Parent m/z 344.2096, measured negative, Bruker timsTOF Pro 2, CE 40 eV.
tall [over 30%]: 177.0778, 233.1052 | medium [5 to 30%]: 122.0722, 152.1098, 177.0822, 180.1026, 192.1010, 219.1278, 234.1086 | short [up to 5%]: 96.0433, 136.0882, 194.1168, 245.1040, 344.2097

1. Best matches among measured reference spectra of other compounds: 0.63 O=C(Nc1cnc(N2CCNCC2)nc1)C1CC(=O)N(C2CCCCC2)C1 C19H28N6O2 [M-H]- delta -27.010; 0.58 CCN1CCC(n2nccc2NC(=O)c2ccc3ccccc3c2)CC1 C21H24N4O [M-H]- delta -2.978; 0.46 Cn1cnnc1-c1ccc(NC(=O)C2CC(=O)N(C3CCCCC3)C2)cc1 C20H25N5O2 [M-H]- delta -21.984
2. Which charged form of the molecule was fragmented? [M-H]-
3. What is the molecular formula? C18H27N5O2
4. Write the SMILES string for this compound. CN(C)c1nccc(CNC(=O)C2CC(=O)N(C3CCCCC3)C2)n1
